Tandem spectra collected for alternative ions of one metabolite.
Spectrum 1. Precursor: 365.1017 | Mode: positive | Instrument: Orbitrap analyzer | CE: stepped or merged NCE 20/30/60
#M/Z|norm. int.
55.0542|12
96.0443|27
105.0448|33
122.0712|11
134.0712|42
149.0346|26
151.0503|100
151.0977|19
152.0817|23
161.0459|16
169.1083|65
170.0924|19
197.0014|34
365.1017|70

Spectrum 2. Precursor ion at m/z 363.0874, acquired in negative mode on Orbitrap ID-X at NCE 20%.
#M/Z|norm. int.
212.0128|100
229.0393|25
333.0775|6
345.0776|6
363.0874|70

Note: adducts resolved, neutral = 364.0944 from 365.1017 as [M+H]+, 364.0947 from 363.0874 as [M-H]-.
FORMULA: C14H16N6O4S
FRAGMENTS: from the [M-H]- precursor, 345.0776 C14H13N6O3S-, 333.0775 C13H13N6O3S-, 229.0393 C7H9N4O3S-, 212.0128 C7H6N3O3S-
SMILES: O=c1[nH]c2ccc(S(=O)(=O)NCc3nc(C4CCCO4)n[nH]3)cc2[nH]1
